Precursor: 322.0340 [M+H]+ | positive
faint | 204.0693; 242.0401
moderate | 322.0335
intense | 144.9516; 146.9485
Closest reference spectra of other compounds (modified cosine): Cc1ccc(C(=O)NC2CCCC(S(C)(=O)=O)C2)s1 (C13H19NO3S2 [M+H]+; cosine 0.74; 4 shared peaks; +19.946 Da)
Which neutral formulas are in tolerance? C12H14Cl2FN3S (-0.7 ppm), C8H17FNO5PS2 (-0.8 ppm), C12H16ClNO3S2 (+2.2 ppm), C10H13ClN3O5P (-4.4 ppm), C7H14ClF2N5OS2 (-9.1 ppm); 84 CHNOPSFCl formulas within 10 ppm
State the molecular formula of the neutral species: C12H16ClNO3S2
RDBE: 5
Functional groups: amide, sulfone, thiophene, aryl chloride
Canonical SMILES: CC(CS(C)(=O)=O)N(C(=O)c1ccc(Cl)s1)C1CC1
What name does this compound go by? 5-chloro-N-cyclopropyl-N-(1-methanesulfonylpropan-2-yl)thiophene-2-carboxamide
Instrument: Bruker timsTOF Pro 2
CE: 20 eV
Collision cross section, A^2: 162.3
